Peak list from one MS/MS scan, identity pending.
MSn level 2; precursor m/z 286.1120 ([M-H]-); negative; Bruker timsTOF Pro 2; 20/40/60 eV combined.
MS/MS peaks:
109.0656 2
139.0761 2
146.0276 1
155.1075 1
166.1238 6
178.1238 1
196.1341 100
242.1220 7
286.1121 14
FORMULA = C13H21NO4S
GROUPS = carboxylic acid, amide, thioether
SMILES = O=C(CCC1CCCCO1)NC1(C(=O)O)CCSC1
